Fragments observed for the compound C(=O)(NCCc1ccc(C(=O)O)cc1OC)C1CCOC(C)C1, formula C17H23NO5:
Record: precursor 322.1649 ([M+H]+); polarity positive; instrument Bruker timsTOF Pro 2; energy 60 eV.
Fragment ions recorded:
FAINT, <5%: 163.0384, 147.0442, 92.0629
MODERATE, 5-30%: 179.0711, 164.0484, 161.0607, 149.0608, 135.0805, 133.0658, 131.0501, 120.0579, 119.0495, 118.0419, 91.0554, 90.0477, 81.0708
INTENSE, >30%: 105.0707, 103.0552, 79.0552, 77.0395
CCS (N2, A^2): 175.6
